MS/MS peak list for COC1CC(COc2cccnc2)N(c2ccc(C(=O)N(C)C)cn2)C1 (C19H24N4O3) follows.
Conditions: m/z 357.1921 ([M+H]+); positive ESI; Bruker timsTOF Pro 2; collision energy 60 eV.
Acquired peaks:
mz[190.101]=100
mz[187.087]=71 (C11H11N2O+)
mz[219.113]=68 (C12H15N2O2+)
mz[147.056]=60 (C8H7N2O+)
mz[262.155]=37 (C14H20N3O2+)
mz[189.103]=35 (C11H13N2O+)
mz[230.129]=32 (C13H16N3O+)
mz[159.092]=30 (C10H11N2+)
CCS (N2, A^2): 178.2
